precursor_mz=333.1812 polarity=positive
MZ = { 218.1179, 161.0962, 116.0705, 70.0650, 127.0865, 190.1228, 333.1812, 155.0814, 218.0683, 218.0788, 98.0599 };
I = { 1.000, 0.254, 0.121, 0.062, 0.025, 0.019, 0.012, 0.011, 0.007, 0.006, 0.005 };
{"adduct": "[M+H]+", "candidate_formulas": "C18H24N2O4 (+1.0 ppm), C15H25FN2O5 (-2.5 ppm), C11H21F5N6 (-2.6 ppm), C19H20N6 (-3.1 ppm), C16H29O5P (-4.0 ppm); 18 CHNOPSFCl formulas within 5 ppm", "formula": "C18H24N2O4", "groups": "carboxylic acid, amide, benzene ring", "smiles": "CC(C)(C)c1ccc(C(=O)NCC(=O)NC(C(=O)O)C2CC2)cc1", "name": "2-{2-[(4-tert-butylphenyl)formamido]acetamido}-2-cyclopropylacetic acid", "instrument": "Orbitrap ID-X", "collision_energy": "NCE 15"}
